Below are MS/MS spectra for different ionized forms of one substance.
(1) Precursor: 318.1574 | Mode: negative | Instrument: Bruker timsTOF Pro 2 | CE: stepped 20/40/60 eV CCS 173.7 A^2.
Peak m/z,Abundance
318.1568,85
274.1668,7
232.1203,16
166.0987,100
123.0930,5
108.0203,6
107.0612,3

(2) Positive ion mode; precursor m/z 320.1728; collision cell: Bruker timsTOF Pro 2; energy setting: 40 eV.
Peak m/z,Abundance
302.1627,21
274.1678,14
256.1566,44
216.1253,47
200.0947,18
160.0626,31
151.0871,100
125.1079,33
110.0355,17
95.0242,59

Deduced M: 319.1647 from 318.1574 as [M-H]-; 319.1655 from 320.1728 as [M+H]+.
Q: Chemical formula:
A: C15H21N5O3
Q: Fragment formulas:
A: from the [M+H]+ precursor, 256.1566 C14H18N5+; 216.1253 C11H14N5+; 151.0871 C8H11N2O+; 125.1079 C7H13N2+; 95.0242 C4H3N2O+
Q: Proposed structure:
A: CC(C)Cn1cc(C(=O)Nc2ccn(C(C)(C)C(=O)O)n2)cn1
